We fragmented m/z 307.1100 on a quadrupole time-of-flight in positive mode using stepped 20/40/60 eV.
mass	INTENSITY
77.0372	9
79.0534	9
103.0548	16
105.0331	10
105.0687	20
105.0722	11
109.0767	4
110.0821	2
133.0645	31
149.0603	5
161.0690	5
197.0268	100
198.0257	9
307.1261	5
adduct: [M+H]+
neutral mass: 306.1038
formula: C15H18N2O3S
name: 1-(3,4-dihydro-2H-1-benzopyran-6-sulfonyl)-3-methylpyrrolidine-3-carbonitrile
smiles: CC1(C#N)CCN(S(=O)(=O)c2ccc3c(c2)CCCO3)C1
